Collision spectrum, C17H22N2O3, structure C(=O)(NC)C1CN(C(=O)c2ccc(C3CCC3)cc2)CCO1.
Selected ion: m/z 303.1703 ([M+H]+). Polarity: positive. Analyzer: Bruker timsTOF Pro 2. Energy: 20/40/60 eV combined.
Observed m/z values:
77.040 11 C6H5+
103.055 33 C8H7+
131.050 82 C9H7O+
159.081 100 C11H11O+
303.171 10 C17H23N2O3+
